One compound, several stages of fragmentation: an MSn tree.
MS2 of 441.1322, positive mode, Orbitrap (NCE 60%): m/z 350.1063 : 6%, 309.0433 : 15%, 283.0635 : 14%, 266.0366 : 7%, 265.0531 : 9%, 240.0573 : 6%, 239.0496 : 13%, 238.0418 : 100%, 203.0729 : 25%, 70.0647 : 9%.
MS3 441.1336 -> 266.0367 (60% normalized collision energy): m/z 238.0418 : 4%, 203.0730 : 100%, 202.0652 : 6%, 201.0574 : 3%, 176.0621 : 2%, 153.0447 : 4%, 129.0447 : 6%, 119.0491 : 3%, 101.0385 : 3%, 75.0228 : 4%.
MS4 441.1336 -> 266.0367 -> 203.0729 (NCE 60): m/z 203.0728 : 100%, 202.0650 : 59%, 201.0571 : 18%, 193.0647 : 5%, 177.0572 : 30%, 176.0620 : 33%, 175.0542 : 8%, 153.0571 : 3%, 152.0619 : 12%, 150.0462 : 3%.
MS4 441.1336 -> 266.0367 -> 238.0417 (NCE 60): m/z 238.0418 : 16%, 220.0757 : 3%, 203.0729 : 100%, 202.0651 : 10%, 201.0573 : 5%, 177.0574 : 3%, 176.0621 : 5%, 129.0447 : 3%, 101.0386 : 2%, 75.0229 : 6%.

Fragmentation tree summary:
C22H22ClN4O4+ -(C6H13N3O3)-> C16H9ClNO+ -(CClO)-> C15H9N+
C22H22ClN4O4+ -(C6H13N3O3)-> C16H9ClNO+ -(CO)-> C15H9ClN+
Q: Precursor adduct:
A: [M+H]+
Q: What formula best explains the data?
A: C22H21ClN4O4
Q: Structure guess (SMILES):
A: NC(=O)NCCCC(NC(=O)c1cc(-c2ccc(Cl)cc2)nc2ccccc12)C(=O)O
Q: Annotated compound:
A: EiM08-22269
